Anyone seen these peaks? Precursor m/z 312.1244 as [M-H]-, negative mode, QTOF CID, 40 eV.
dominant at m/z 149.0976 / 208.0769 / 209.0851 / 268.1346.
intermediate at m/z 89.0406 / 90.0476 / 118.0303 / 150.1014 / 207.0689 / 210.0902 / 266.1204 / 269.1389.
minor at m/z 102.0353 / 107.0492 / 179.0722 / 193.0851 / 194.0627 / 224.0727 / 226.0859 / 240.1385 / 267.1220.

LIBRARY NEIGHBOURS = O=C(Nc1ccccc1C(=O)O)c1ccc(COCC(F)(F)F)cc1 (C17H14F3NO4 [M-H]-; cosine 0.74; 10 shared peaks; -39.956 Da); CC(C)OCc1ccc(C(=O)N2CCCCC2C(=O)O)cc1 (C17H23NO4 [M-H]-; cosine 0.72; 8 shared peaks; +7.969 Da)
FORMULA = C18H19NO4
SMILES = CC(C)OCc1ccc(C(=O)Nc2ccccc2C(=O)O)cc1
